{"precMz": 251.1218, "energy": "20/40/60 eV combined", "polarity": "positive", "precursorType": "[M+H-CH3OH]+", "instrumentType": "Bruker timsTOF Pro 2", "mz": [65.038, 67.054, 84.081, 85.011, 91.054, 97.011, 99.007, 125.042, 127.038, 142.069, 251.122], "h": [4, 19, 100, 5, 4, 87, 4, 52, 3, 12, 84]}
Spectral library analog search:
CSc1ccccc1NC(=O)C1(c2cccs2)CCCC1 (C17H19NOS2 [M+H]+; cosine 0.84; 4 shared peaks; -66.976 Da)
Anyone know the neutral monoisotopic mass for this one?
282.1402
Composition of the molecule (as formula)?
C14H22N2O2S
Fragment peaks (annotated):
142.069 C7H12NS+, 125.042 C7H9S+, 97.011 C5H5S+, 84.081 C5H10N+, 67.054 C5H7+
For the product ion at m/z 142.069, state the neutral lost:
C6H7NO
Substructures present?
methoxy; urea; thiophene
Identify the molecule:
3-[(1-methoxycyclobutyl)methyl]-1-[2-(thiophen-3-yl)propyl]urea
Inferred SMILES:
COC1(CNC(=O)NCC(C)c2ccsc2)CCC1
